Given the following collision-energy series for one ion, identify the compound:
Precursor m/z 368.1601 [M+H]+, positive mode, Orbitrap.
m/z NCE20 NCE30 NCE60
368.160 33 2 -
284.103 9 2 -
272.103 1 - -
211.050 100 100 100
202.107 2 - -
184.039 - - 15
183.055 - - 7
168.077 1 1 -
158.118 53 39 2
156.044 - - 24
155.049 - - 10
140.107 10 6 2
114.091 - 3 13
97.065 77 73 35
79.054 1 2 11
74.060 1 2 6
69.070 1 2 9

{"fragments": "211.050 C12H7N2O2+; 158.118 C8H16NO2+; 140.107 C8H14NO+; 114.091 C6H12NO+; 97.065 C6H9O+; 79.054 C6H7+", "formula": "C20H21N3O4", "smiles": "O=C(c1cn[nH]c1-c1cc2ccccc2o1)N1CCOC2(CCCOC2)C1"}
